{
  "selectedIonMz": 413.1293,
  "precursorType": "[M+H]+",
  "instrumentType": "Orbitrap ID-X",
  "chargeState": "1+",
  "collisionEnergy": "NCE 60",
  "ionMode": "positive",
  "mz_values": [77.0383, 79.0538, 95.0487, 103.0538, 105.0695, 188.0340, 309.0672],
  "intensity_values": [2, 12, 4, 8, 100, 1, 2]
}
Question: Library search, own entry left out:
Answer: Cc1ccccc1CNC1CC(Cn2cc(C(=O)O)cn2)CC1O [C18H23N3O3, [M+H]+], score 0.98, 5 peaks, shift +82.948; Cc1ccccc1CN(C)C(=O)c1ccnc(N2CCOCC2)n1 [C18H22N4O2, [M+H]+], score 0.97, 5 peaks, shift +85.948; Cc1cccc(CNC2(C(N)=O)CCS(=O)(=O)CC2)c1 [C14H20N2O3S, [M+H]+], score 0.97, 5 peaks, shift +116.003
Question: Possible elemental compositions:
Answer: C25H17FN2O3 (-0.7 ppm), C13H17F5N8S (+0.8 ppm), C20H18ClFN6O (+1.4 ppm), C13H26ClN6O3PS (+1.7 ppm), C11H23F3N4O7S (-4.7 ppm); 104 CHNOPSFCl formulas within 5 ppm
Question: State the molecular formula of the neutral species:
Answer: C25H17FN2O3
Question: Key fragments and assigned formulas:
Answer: 105.0695 C8H9+, 103.0538 C8H7+, 79.0538 C6H7+
Question: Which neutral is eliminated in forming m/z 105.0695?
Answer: C17H9FN2O3
Question: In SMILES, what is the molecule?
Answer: O=c1c2ccccc2oc2nc(-c3ccccc3F)n(CCc3ccccc3)c(=O)c12
